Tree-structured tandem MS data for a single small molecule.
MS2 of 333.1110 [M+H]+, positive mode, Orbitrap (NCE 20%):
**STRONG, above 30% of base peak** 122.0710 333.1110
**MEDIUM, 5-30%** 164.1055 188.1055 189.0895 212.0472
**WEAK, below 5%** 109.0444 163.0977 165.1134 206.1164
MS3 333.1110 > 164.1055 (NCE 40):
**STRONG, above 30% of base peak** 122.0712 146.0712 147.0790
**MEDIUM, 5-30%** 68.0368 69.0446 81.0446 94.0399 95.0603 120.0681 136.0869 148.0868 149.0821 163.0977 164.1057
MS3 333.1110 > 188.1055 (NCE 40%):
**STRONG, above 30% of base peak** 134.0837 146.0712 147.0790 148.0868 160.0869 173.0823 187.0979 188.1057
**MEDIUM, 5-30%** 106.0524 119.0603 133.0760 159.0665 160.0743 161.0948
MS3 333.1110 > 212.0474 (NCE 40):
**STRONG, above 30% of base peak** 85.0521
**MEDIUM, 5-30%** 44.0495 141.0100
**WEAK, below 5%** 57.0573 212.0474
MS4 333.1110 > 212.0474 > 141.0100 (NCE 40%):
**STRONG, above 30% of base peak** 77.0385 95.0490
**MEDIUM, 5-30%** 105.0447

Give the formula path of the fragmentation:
C16H18ClN4O2+ -(C8H6ClO2)-> C8H12N4+
C16H18ClN4O2+ -(C6H6ClO2)-> C10H12N4+
C16H18ClN4O2+ -(C6H7N3)-> C10H11ClNO2+ -(C3H5NO)-> C7H6ClO+
{"formula": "C16H17ClN4O2", "smiles": "c1(OCC(=O)NCCn2ccn3nc(C)cc23)ccc(Cl)cc1"}
